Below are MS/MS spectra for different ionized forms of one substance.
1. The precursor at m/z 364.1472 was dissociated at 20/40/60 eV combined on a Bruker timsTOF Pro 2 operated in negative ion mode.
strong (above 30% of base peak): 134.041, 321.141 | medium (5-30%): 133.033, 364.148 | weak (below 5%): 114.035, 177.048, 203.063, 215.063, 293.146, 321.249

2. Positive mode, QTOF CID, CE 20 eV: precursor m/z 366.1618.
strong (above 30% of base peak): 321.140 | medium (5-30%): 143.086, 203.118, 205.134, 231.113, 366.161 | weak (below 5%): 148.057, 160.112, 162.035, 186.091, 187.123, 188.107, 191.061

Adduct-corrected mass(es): 365.1545 from 364.1472 as [M-H]-, 365.1545 from 366.1618 as [M+H]+.
What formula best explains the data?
C21H20FN3O2
Assign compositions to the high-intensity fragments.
from the [M+H]+ precursor, 321.140 C20H18FN2O+; 231.113 C13H15N2O2+; 188.107 C12H14NO+; 186.091 C12H12NO+; 143.086 C11H11+
Annotation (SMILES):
NC(=O)C1(c2ccccc2)CCN(C(=O)c2cc3cc(F)ccc3[nH]2)CC1
What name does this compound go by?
1-(5-fluoro-1H-indole-2-carbonyl)-4-phenylpiperidine-4-carboxamide
